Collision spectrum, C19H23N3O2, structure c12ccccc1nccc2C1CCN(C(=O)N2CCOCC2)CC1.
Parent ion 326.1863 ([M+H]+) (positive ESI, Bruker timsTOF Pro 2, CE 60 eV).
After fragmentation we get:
peak_list:
- [70.0293, 0.229, "C3H4NO+"]
- [114.0554, 0.199, "C5H8NO2+"]
- [130.0656, 0.354, "C9H8N+"]
- [154.0658, 0.599, "C11H8N+"]
- [155.0723, 0.317, "C11H9N+"]
- [156.0805, 0.188, "C11H10N+"]
- [167.0736, 0.478, "C12H9N+"]
- [168.0813, 0.719, "C12H10N+"]
- [170.0972, 1.000, "C12H12N+"]
- [180.0812, 0.293, "C13H10N+"]
- [181.0877, 0.251, "C13H11N+"]
- [182.0970, 0.516, "C13H12N+"]
